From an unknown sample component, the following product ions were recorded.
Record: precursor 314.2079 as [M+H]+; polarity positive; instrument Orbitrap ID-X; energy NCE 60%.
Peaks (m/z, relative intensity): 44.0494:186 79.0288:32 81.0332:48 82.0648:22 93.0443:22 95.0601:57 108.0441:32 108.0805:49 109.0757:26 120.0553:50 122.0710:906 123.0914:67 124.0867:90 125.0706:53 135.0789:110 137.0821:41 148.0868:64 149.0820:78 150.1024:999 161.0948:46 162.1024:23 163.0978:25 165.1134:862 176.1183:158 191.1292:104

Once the [M+H]+ adduct is accounted for, M = 314.2079 - 1.0073 = 313.2006 Da.
Within 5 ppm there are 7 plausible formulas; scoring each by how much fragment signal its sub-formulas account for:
C15H27N3O4 +1.5 ppm, 65%
C12H28FN3O5 -2.2 ppm, 4%
C16H23N7 -2.8 ppm, 97%
C18H26F3N -3.5 ppm, 6%
C9H28N7O3P +4.8 ppm, 15%
The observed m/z 165.1134 matches C8H13N4+, which is contained in C16H23N7 and absent from C15H27N3O4.
Fragment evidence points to C16H23N7; deviation -2.8 ppm, 9 rings plus double bonds.
Reading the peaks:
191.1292 C10H15N4+, loss of C6H9N3
176.1183 C10H14N3+, loss of C6H10N4
165.1134 C8H13N4+, loss of C8H11N3
150.1024 C8H12N3+, loss of C8H12N4
149.0820 C7H9N4+, loss of C9H15N3
135.0789 C7H9N3+, loss of C9H15N4
124.0867 C6H10N3+, loss of C10H14N4
122.0710 C6H8N3+, loss of C10H16N4
44.0494 C2H6N+, loss of C14H18N6
Explained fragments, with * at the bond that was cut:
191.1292 *N1CCN(c2ncc(CC)cn2)CC1
176.1183 *CCN(CC*)c1ncc(CC)cn1
124.0867 *c1ccc(N(C)C)nn1
122.0710 *c1ccc(N(C)C)nn1
Result: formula C16H23N7, SMILES CCc1cnc(N2CCN(c3ccc(N(C)C)nn3)CC2)nc1
